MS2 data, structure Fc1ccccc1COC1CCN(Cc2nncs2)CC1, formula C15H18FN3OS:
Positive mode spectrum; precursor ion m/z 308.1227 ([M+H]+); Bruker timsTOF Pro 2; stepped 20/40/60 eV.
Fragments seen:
> 30 %: 222.129 / 109.046
5–30 %: 98.098 / 83.030
≤ 5 %: 308.123 / 112.077
Ion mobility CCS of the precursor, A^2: 166.7
